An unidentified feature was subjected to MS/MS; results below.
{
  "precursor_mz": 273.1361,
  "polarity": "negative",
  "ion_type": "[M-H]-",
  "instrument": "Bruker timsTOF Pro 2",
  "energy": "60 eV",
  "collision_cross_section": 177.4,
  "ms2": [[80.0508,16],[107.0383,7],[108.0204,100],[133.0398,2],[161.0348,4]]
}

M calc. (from [M-H]-): 273.1361 + 1.0073 = 274.1434 Da
Formula: C14H18N4O2, +1.5 ppm, RDBE 8 (one of 12 candidates at 10 ppm).
Main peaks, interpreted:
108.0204 C4H2N3O-, loss of C10H15NO
80.0508 C5H6N-, loss of C9H11N3O2
Here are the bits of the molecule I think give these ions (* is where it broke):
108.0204 *C(=O)Nc1cnn(*)c1
In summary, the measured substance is Cc1cc(C(=O)Nc2cnn(C(C)(C)C)c2)cc(O)n1, of composition C14H18N4O2.
